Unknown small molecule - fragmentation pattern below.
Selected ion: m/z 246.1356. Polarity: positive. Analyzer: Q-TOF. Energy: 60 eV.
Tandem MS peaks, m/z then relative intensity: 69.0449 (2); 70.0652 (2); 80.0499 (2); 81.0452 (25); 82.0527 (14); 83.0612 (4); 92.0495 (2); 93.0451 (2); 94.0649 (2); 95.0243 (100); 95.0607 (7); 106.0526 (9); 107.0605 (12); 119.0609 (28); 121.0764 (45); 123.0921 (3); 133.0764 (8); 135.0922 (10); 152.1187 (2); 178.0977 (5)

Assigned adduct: [M+H]+. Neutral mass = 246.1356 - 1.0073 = 245.1283 Da.
Candidate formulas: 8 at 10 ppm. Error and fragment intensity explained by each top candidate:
C9H16FN5O2 -2.0 ppm, 86%
C12H15N5O +2.7 ppm, 100%
C10H20N3O2P -4.0 ppm, 86%
C11H20ClN3O -4.8 ppm, 22%
C12H15N5O is favoured by the fragmentation data (+2.7 ppm; RDBE 8).
Fragment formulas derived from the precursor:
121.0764 C7H9N2+, loss of C5H7N3O
119.0609 C7H7N2+, loss of C5H9N3O
95.0243 C4H3N2O+, loss of C8H13N3
82.0527 C4H6N2+, loss of C8H10N3O
81.0452 C4H5N2+, loss of C8H11N3O
Structure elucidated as O=C(NCC1CCc2nccn2C1)c1cc[nH]n1; its formula is C12H15N5O.
